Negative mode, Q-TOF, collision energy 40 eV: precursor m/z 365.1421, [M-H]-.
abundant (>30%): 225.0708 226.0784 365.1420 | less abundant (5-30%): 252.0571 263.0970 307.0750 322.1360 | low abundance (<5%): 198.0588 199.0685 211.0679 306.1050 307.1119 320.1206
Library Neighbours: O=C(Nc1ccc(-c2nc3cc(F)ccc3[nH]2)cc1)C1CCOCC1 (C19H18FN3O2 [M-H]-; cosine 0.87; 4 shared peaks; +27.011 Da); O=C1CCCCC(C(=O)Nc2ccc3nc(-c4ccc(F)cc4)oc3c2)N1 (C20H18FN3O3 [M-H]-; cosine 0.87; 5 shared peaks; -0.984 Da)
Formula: C20H19FN4O2
Fragments: 322.1360 C19H17FN3O-, 320.1206 C19H15FN3O-, 226.0784 C13H9FN3-
Groups: amide, lactam, benzene ring, imidazole, aryl fluoride
Smiles: CN1CCC(C(=O)Nc2ccc(-c3nc4cc(F)ccc4[nH]3)cc2)CC1=O
Name: N-[4-(5-fluoro-1H-1,3-benzodiazol-2-yl)phenyl]-1-methyl-2-oxopiperidine-4-carboxamide
